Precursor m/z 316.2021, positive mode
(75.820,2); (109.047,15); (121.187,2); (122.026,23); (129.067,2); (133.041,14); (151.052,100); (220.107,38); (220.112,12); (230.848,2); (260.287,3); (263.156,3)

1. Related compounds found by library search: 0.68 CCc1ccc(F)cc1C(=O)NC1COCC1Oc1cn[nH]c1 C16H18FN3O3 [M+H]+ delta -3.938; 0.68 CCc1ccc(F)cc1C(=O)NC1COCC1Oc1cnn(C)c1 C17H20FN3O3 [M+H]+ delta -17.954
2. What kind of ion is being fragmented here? [M+H-H2O]+
3. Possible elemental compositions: C18H27N3O3 (+0.4 ppm), C17H32ClNO3 (-5.1 ppm), C18H30ClF2N (+5.7 ppm); 17 CHNOPSFCl formulas within 10 ppm
4. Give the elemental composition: C18H27N3O3
5. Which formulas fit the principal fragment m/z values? 151.052 C7H7N2O2+, 133.041 C7H5N2O+, 122.026 C6H4NO2+
6. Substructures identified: amide, alcohol, pyrrolidine
7. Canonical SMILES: Cn1cc(C(N)=O)cc1C(=O)N1CCCC1C1CCCCC1(C)O
8. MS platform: Bruker timsTOF Pro 2
9. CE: 20/40/60 eV combined
10. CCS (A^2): 183.5
